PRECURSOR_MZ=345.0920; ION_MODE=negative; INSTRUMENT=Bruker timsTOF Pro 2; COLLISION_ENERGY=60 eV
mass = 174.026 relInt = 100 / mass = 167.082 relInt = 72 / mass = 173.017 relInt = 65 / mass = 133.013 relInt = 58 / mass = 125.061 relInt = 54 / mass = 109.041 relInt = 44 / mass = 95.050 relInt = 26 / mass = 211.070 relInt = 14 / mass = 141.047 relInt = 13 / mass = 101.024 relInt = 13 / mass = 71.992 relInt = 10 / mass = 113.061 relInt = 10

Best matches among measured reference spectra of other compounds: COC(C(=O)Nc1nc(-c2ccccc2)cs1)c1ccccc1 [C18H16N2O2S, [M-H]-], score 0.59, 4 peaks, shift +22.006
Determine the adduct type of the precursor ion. [M-H]-
Possible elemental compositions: C9H20ClFN6O3S (+0.8 ppm), C11H17F3N2O7 (+1.4 ppm), C17H18N2O4S (+1.6 ppm), C12H22ClF2N2O3P (-9.2 ppm); 94 CHNOPSFCl formulas within 10 ppm
Suggest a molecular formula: C17H18N2O4S
Interpreted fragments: 174.026 C9H6N2S-; 173.017 C9H5N2S-; 125.061 C7H9O2-; 113.061 C6H9O2-; 101.024 C4H5O3-; 95.050 C6H7O-
Which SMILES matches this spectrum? C(=O)(O)CCC1CC(C(=O)Nc2nc(-c3ccccc3)cs2)CO1
